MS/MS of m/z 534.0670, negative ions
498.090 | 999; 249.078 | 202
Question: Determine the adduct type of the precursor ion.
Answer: [M+Cl]-
Question: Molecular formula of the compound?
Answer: C24H20Cl2FN5O2
Question: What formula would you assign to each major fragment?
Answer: 498.090 C24H19Cl2FN5O2-
Question: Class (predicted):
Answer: Carboxylic acids and derivatives / Carboxylic acid derivatives
Question: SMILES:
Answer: Cc1cnc(Nc2ccc(F)cc2Cl)nc1-c1c[nH]c(C(=O)NC(CO)c2cccc(Cl)c2)c1
Question: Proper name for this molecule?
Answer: VX-11e
Question: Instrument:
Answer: Orbitrap ID-X
Question: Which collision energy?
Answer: NCE 15%
